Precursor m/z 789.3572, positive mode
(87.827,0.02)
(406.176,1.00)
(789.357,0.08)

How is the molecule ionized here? [2M+Na]+
Based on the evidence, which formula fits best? C21H25N3O4
Formula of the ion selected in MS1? C42H50N6NaO8+
Instrument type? Bruker timsTOF Pro 2
CE: 20 eV
Collision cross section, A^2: 271.9
